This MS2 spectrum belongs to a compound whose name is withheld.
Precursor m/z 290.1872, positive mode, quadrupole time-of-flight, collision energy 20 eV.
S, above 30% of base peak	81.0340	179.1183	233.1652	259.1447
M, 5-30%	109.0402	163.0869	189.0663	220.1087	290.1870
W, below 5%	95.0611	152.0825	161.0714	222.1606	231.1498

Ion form [M+H]+; neutral M computed as 290.1872 - 1.0073 = 289.1799.
Only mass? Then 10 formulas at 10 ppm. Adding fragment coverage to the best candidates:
C13H24FN3O3 -0.9 ppm, 35%
C16H23N3O2 +3.1 ppm, 99%
C9H20FN9O +8.4 ppm, 74%
C16H23N3O2 (+3.1 ppm, RDBE 7) gives the best fit to the product ions.
Given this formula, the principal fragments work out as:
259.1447 C15H19N2O2+, loss of methylamine (CH5N)
220.1087 C11H14N3O2+, loss of C5H10
189.0663 C10H9N2O2+, loss of C6H15N
179.1183 C10H15N2O+, loss of C6H9NO
163.0869 C9H11N2O+, loss of C7H13NO
109.0402 C5H5N2O+, loss of C11H19NO
81.0340 C5H5O+, loss of C11H19N3O
Bond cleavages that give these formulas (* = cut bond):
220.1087 *n1nc(C(=O)N(C)Cc2ccoc2)cc1C
179.1183 *C(=O)c1cc(C)n(C(CC)CC)n1
109.0402 *C(=O)c1cc(C)n(*)n1
81.0340 *Cc1ccoc1
The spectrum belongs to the C16H23N3O2 compound O=C(c1cc(C)n(C(CC)CC)n1)N(C)Cc1ccoc1.
